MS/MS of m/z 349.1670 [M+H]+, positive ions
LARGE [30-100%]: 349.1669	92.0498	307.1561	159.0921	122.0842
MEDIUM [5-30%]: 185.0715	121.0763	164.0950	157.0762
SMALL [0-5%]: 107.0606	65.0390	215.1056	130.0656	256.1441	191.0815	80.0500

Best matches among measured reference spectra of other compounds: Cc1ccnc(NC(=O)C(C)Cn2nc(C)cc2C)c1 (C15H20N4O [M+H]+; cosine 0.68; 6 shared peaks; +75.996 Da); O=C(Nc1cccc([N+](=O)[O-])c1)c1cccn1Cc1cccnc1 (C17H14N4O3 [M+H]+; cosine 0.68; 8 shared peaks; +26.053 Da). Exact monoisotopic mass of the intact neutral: 348.1586. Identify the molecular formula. C20H20N4O2. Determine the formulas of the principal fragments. 307.1561 C18H19N4O+; 185.0715 C11H9N2O+; 164.0950 C9H12N2O+; 159.0921 C10H11N2+; 157.0762 C10H9N2+; 122.0842 C7H10N2+; 121.0763 C7H9N2+; 92.0498 C6H6N+. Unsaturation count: 13. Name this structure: N-[4-(N-methylacetamido)phenyl]-1-[(pyridin-3-yl)methyl]-1H-pyrrole-2-carboxamide. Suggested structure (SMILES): c1cc(C(=O)Nc2ccc(N(C)C(C)=O)cc2)n(Cc2cccnc2)c1. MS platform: Bruker timsTOF Pro 2. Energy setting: stepped 20/40/60 eV. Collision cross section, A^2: 173.7.
